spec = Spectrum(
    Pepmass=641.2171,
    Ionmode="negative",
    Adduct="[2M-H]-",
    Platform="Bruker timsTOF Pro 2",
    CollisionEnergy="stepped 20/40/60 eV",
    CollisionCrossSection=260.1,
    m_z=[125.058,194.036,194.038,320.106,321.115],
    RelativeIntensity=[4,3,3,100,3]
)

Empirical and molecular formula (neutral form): C17H20ClNO3
Interpreted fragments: 320.106 C17H19ClNO3-
What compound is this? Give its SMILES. O=C(O)C1CCC(NC(=O)C2CC2c2ccccc2Cl)CC1
